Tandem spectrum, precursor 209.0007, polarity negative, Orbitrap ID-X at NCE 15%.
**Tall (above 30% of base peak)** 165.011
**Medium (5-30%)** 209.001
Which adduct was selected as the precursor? [M-H]-. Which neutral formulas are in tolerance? C8H3FN2O4 (+1.4 ppm), C10H7ClO3 (-1.9 ppm), C5H8Cl2N4O (+2.2 ppm); 7 CHNOPSFCl formulas within 5 ppm. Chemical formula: C10H7ClO3. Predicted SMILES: O=C(O)C1=Cc2cc(Cl)ccc2OC1.
